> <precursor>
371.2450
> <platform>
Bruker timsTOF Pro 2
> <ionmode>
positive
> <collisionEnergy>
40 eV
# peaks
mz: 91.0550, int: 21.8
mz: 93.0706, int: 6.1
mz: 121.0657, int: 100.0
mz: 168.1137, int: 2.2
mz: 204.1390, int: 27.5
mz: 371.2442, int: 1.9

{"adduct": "[M+H]+", "formula": "C21H30N4O2", "diagnostic_ions": "91.0550 = benzyl/tropylium", "smiles": "COc1ccccc1CN1CCCC(n2ncc(N(C)C(C)C)cc2=O)C1"}
